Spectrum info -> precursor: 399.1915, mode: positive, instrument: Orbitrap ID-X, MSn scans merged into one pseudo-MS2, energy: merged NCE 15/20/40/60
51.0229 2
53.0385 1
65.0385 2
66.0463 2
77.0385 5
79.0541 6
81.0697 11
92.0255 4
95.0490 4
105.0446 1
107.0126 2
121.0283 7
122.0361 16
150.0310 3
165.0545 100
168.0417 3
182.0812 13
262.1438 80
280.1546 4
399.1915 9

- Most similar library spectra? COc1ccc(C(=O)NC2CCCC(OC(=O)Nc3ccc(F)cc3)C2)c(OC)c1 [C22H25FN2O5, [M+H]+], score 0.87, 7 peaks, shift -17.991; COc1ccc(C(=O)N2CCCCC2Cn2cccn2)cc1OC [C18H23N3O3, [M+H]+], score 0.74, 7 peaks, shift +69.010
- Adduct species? [M+H]+
- Formulas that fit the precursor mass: C22H26N2O5 (+0.1 ppm), C14H28ClFN6O4 (-0.6 ppm), C12H24F2N8O5 (+1.1 ppm); 47 CHNOPSFCl formulas within 5 ppm
- Which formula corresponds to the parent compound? C22H26N2O5
- Marker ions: 77.0385 = phenyl
- Proposed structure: c1cccc(NC(=O)OC2CCCC(NC(=O)c3cccc(OC)c3OC)C2)c1
